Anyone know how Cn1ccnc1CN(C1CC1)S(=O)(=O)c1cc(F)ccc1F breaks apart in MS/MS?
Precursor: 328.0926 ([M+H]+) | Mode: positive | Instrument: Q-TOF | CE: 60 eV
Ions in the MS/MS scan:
DOMINANT [above 30% of base peak] at m/z 95.0607 [C5H7N2+].
INTERMEDIATE [5-30%] at m/z 109.0766, 122.0716 [C6H8N3+], 81.0450 [C4H5N2+].
MINOR [below 5%] at m/z 136.0876, 83.0610 [C4H7N2+].
CCS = 164.8
